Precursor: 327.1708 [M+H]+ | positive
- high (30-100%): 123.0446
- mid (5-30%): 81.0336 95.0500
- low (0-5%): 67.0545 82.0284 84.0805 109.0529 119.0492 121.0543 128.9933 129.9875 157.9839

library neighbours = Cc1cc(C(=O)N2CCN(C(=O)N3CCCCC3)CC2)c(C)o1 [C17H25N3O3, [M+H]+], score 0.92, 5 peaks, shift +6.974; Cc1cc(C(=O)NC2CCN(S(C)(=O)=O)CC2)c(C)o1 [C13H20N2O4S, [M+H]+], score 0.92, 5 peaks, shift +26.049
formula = C19H22N2O3
fragments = 123.0446 C7H7O2+, 95.0500 C6H7O+, 84.0805 C5H10N+, 81.0336 C5H5O+
groups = amide; benzene ring; piperidine; furan
smiles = c1ccccc1NC(=O)C1CCCN(C(=O)c2cc(C)oc2C)C1
instrument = Bruker timsTOF Pro 2
collision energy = 60 eV
ccs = 180.2
